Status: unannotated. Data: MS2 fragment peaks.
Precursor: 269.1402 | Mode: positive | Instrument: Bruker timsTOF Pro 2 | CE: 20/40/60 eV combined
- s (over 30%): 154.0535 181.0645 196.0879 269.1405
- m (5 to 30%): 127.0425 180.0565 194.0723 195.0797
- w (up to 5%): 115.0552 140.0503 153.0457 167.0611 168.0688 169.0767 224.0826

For [M+H]+ the neutral molecule weighs 269.1402 - 1.0073 = 268.1329.
Searched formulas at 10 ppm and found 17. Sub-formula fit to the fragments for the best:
C15H16N4O +1.9 ppm, 100%
C7H20N6O3S +4.3 ppm, 100%
C10H16F4N4 +6.8 ppm, 80%
C8H13FN10 +7.7 ppm, 99%
Result: C15H16N4O (+1.9 ppm, RDBE 10). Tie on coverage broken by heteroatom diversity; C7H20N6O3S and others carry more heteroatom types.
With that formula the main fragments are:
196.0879 C12H10N3+, loss of C3H7NO
194.0723 C12H8N3+, loss of C3H9NO
180.0565 C11H6N3+, loss of C4H11NO
168.0688 C11H8N2+, loss of C4H9N2O
154.0535 C10H6N2+, loss of C5H11N2O
Candidate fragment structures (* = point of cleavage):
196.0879 *CNc1c(C#N)cnc2c(C)cccc12
194.0723 *CNc1c(C#N)cnc2c(C)cccc12
180.0565 *Nc1c(C#N)cnc2c(C)cccc12
168.0688 *c1c(C#N)cnc2c(C)cccc12
It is 2-[(3-cyano-8-methylquinolin-4-yl)amino]-N,N-dimethylacetamide, C15H16N4O; SMILES string Cc1cccc2c(NCC(=O)N(C)C)c(C#N)cnc12.
